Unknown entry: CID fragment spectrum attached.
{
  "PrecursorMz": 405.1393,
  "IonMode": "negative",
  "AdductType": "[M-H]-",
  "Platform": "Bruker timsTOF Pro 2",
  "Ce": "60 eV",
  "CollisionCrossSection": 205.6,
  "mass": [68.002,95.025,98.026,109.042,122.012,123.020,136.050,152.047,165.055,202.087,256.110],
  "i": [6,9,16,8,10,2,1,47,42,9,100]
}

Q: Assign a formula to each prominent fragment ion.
202.087 C12H12NO2-, 109.042 C5H5N2O-, 98.026 C4H4NO2-, 95.025 C4H3N2O-
So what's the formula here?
C22H22N4O2S
Compound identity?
N-(5-benzyl-1,3,4-thiadiazol-2-yl)-5-oxo-1-(2-phenylethyl)pyrrolidine-3-carboxamide
Output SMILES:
O=C(Nc1nnc(Cc2ccccc2)s1)C1CC(=O)N(CCc2ccccc2)C1
